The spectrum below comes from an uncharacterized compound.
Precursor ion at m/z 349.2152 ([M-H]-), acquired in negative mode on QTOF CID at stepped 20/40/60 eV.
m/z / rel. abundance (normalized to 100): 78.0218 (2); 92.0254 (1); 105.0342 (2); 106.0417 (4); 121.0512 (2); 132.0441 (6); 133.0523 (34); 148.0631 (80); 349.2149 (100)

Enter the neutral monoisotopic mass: 350.2219
Calculated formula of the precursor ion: C20H25N6-
Which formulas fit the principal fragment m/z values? 148.0631 C6H6N5-, 133.0523 C6H5N4-, 132.0441 C6H4N4-
What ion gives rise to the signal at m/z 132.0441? C6H4N4-
Fragment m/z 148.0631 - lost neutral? C14H19N
Composition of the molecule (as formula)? C20H26N6
What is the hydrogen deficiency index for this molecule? 11
List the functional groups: tertiary amine; benzene ring; piperidine
Tentative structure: C1CCC(C)CN1Cc1ccccc1CNc1ccc2nnc(C)n2n1
